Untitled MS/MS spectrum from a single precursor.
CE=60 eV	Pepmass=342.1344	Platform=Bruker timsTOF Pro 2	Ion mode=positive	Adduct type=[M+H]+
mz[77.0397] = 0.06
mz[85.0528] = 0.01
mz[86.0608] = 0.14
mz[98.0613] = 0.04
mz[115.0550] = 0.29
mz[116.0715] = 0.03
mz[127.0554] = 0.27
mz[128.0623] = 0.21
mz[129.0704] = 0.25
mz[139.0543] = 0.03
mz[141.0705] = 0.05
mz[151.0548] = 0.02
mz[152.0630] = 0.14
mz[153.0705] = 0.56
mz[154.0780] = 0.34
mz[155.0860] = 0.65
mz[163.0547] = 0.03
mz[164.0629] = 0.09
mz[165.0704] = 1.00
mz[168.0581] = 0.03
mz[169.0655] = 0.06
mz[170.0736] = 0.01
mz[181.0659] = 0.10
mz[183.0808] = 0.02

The [M+H]+ assignment implies a neutral mass of 342.1344 - 1.0073 = 341.1271 Da.
Formula: C19H19NO5, +2.3 ppm, RDBE 11 (one of 57 candidates at 10 ppm).
Here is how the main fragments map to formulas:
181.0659 C13H9O+, loss of C6H11NO4
169.0655 C12H9O+, loss of C7H11NO4
165.0704 C13H9+, loss of C6H11NO5
164.0629 C13H8+, loss of C6H12NO5
155.0860 C12H11+, loss of C7H9NO5
154.0780 C12H10+, loss of C7H10NO5
153.0705 C12H9+, loss of C7H11NO5
152.0630 C12H8+, loss of C7H12NO5
86.0608 C4H8NO+, loss of C15H12O4
Which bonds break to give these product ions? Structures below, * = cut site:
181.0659 *COc1ccccc1-c1ccccc1
169.0655 *Oc1ccccc1-c1ccccc1
155.0860 *c1ccccc1-c1ccccc1
154.0780 *c1ccccc1-c1ccccc1
The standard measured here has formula C19H19NO5 and structure O=C(O)C1COCCN1C(=O)COc1ccccc1-c1ccccc1.
